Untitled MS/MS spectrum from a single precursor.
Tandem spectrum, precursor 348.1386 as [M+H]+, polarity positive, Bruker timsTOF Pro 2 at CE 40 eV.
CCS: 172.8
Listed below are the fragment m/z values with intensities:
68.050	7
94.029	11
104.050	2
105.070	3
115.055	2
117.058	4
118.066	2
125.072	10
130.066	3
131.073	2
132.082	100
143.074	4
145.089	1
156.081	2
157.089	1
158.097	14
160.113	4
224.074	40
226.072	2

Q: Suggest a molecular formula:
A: C17H21N3O3S
Q: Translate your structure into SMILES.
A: CC(c1cccc(N2CCCS2(=O)=O)c1)N(C)C(=O)c1ccc[nH]1
Q: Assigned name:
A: N-{1-[3-(1,1-dioxo-1lambda6,2-thiazolidin-2-yl)phenyl]ethyl}-N-methyl-1H-pyrrole-2-carboxamide
